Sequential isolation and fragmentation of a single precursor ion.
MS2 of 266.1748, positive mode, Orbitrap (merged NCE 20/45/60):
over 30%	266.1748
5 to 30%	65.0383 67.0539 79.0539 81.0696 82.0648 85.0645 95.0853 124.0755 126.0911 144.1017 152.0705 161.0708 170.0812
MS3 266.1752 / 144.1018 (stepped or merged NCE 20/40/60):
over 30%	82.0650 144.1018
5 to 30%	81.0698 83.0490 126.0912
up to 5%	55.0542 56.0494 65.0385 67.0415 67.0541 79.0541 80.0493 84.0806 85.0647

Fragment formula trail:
C15H24NO3+, minus C8H10O gives C7H14NO2+
ADDUCT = [M+H]+
FORMULA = C15H23NO3
SMILES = O=C(O)CC1CCN(C(=O)C2CCC=CCC2)CC1
